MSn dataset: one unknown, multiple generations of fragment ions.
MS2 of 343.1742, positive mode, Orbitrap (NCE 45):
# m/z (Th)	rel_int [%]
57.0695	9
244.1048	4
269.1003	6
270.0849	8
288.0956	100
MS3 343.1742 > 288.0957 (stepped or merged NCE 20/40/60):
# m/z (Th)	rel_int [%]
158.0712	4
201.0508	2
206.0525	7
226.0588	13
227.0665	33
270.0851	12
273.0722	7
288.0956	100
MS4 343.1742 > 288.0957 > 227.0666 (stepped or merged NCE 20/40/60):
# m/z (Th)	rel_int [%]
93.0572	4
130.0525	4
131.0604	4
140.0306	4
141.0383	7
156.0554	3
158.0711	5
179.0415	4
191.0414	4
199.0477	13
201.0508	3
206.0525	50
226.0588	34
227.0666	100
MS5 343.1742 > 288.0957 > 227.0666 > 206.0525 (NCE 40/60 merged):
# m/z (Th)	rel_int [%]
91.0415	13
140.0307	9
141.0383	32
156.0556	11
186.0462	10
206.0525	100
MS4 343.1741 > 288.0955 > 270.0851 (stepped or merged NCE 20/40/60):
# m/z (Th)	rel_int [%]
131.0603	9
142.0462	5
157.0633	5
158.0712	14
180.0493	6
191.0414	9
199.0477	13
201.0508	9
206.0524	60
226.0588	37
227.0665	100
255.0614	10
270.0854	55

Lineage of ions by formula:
C16H22F3N4O+ -(CH10FN)-> C15H12F2N3O+ -(H3N3O)-> C15H9F2+ -(FH2)-> C15H7F+
C16H22F3N4O+ -(CH10FN)-> C15H12F2N3O+ -(H2O)-> C15H10F2N3+
- Anyone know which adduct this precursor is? [M+H]+
- Formula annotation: C16H21F3N4O
- Structure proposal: CC(C)CNC(=O)c1cc2nc(C(C)(C)C)cc(C(F)(F)F)n2n1
- Identified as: 5-tert-butyl-N-(2-methylpropyl)-7-(trifluoromethyl)pyrazolo[1,5-a]pyrimidine-2-carboxamide
